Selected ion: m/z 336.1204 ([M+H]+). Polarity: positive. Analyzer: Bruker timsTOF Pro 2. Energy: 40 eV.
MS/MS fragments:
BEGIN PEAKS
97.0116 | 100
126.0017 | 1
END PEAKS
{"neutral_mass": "335.1126", "precursor_ion": "C16H22N3OS2+", "fragments": "97.0116 C5H5S+", "formula": "C16H21N3OS2", "rdbe": "8", "groups": "amide; tertiary amine; piperidine; thiophene; thiazole", "smiles": "Cc1ncsc1C(=O)NCC1CCN(Cc2cccs2)CC1"}
